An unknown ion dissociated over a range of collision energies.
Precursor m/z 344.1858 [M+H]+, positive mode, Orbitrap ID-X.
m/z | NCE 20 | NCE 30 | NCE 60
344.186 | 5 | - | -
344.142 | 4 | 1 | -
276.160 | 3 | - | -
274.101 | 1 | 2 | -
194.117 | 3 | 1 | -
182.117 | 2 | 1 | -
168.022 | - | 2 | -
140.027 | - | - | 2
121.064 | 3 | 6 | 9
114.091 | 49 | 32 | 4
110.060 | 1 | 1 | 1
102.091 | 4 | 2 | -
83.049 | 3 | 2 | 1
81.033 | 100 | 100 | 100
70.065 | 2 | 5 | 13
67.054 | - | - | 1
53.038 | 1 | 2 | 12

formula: C20H25NO4
smiles: COc1ccc(CCC(=O)N(Cc2ccco2)C2CCOCC2)cc1
